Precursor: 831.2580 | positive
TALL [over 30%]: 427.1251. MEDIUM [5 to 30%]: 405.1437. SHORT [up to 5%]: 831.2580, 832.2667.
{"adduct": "[2M+Na]+", "formula": "C21H19F3N2O3", "instrument": "Bruker timsTOF Pro 2", "collision_energy": "20 eV", "ccs": "276.9"}
